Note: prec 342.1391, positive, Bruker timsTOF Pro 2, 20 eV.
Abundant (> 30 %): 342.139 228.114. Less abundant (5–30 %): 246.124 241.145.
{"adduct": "[M+H]+", "formula": "C17H19N5OS", "smiles": "Cc1nc(C(=O)N(C)c2nccs2)nn1-c1ccccc1C(C)C"}
